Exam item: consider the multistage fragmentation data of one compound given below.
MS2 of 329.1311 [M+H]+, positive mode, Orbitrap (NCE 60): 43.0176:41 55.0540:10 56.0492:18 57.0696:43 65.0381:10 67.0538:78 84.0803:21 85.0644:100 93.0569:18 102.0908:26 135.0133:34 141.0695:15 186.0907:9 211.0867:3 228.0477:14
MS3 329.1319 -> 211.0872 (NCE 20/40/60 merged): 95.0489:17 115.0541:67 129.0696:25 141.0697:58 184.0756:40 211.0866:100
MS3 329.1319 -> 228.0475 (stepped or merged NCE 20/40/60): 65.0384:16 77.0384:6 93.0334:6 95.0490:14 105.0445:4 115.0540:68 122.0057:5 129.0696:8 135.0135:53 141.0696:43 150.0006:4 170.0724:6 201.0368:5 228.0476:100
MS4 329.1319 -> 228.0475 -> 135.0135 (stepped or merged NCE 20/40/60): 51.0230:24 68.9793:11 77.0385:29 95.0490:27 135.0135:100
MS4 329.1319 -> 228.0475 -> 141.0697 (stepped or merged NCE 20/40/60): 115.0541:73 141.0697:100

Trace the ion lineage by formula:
C18H21N2O2S+ -(C5H11NO)-> C13H10NOS+ -(C6H5O)-> C7H5NS+
C18H21N2O2S+ -(C5H11NO)-> C13H10NOS+ -(C2HNOS)-> C11H9+
1. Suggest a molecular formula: C18H20N2O2S
2. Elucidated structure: N(CC1CCCO1)C(=S)Nc1ccc(Oc2ccccc2)cc1
